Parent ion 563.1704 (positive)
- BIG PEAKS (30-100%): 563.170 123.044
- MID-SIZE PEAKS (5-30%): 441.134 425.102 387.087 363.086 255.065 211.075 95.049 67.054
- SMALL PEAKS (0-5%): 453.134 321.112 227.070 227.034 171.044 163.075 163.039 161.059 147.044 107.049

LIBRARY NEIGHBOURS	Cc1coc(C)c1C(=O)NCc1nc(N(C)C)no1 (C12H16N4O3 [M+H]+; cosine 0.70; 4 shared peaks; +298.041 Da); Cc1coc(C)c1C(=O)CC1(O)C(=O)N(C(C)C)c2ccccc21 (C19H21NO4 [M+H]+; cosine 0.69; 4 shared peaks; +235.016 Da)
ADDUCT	[M+H]+
FORMULA	C34H26O8
FRAGMENTS	441.134 C27H21O6+, 425.102 C26H17O6+, 387.087 C23H15O6+, 363.086 C21H15O6+, 255.065 C15H11O4+, 211.075 C14H11O2+, 123.044 C7H7O2+, 95.049 C6H7O+
CLASS	2-arylbenzofuran flavonoids
NAME	Albanol A
SMILES	CC1=CC2c3c(O)cc(-c4cc5ccc(O)cc5o4)cc3OC3(c4ccc(O)cc4O)Oc4cc(O)ccc4C(C1)C23
INSTRUMENT	Orbitrap ID-X
COLLISION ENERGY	stepped or merged NCE 20/45/60
